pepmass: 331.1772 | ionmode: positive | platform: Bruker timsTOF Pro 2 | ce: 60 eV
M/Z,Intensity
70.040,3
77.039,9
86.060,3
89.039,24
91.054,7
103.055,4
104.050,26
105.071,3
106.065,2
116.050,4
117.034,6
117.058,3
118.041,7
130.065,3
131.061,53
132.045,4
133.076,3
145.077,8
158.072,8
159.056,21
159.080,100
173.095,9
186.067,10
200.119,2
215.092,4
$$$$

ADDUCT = [M+H]+
FORMULA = C17H22N4O3
SMILES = COCCC1COCCN1C(=O)c1ccc(-n2cncn2)c(C)c1
